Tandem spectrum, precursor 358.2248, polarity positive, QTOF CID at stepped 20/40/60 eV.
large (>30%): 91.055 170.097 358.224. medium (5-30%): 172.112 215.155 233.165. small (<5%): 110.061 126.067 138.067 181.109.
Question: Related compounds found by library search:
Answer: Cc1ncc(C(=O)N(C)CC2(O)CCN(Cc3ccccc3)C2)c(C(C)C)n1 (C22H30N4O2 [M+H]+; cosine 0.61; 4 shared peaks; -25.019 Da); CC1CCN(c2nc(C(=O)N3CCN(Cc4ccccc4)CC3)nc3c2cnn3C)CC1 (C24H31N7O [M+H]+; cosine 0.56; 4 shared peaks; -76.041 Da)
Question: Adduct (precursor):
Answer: [M+H]+
Question: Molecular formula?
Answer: C19H27N5O2
Question: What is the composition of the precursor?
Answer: C19H28N5O2+
Question: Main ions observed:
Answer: 233.165 C14H21N2O+; 215.155 C14H19N2+; 172.112 C12H14N+; 170.097 C12H12N+; 91.055 C7H7+
Question: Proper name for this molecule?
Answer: 1-benzyl-3-{[methyl({5H,6H,8H-[1,2,4]triazolo[3,4-c][1,4]oxazin-3-yl}methyl)amino]methyl}pyrrolidin-3-ol
Question: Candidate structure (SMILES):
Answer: CN(Cc1nnc2n1CCOC2)CC1(O)CCN(Cc2ccccc2)C1
